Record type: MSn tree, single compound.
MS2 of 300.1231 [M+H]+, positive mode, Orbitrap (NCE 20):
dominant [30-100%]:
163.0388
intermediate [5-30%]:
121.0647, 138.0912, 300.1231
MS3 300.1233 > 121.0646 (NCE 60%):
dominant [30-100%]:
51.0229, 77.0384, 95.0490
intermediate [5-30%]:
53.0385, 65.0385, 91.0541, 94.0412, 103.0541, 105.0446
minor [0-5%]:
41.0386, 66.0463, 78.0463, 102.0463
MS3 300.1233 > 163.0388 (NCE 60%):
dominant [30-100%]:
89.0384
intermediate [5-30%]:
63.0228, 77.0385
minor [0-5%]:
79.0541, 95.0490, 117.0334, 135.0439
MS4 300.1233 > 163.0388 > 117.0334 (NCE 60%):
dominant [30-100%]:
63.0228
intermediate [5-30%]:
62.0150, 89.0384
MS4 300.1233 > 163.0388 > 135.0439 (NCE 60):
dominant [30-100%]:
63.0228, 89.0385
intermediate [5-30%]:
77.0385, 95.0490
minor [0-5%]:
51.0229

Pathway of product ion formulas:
C17H18NO4+ -(C9H9NO3)-> C8H9O+
C17H18NO4+ -(C8H11NO)-> C9H7O3+ -(CH2O2)-> C8H5O+
C17H18NO4+ -(C8H11NO)-> C9H7O3+ -(CO)-> C8H7O2+
Neutral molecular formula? C17H17NO4
Assigned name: n-trans-caffeoyltyramine
Putative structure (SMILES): O=C(C=Cc1ccc(O)c(O)c1)NCCc1ccc(O)cc1
